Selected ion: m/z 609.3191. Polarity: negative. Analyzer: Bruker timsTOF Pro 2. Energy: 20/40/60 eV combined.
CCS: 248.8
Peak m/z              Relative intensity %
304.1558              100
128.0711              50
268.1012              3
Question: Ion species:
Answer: [2M-H]-
Question: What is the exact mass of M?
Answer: 305.1627
Question: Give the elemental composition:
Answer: C17H23NO4
Question: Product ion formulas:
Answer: 304.1558 C17H22NO4-, 128.0711 C6H10NO2-
Question: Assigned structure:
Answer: CC(C)Oc1cccc(CC(=O)N2CCC(C(=O)O)CC2)c1
